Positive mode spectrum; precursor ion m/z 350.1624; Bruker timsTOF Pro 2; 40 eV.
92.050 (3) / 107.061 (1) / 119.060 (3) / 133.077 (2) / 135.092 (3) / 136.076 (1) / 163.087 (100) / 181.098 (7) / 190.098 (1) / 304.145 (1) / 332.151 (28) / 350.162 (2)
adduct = [M+H]+
neutral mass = 349.1539
formula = C19H19N5O2
fragments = 332.151 C19H18N5O+, 163.087 C9H11N2O+, 135.092 C8H11N2+
neutral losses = H2O (water) to 332.151
name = 4-(morpholin-4-yl)-N-[4-(1H-pyrazol-3-yl)phenyl]pyridine-2-carboxamide
smiles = O=C(Nc1ccc(-c2cc[nH]n2)cc1)c1cc(N2CCOCC2)ccn1
